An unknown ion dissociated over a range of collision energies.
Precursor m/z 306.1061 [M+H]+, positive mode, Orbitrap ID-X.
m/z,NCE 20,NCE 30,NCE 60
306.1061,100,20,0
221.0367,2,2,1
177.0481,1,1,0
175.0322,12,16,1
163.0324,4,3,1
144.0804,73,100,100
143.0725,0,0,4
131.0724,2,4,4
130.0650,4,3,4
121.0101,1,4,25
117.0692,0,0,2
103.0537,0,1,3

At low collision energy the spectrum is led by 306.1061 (C18H16N3S+); at high energy, 144.0804 (C10H10N+) takes over.
fragments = 175.0322 C9H7N2S+; 144.0804 C10H10N+
formula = C18H15N3S
smiles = c1cccc(-c2nnc(Cn3c(C)cc4ccccc43)s2)c1
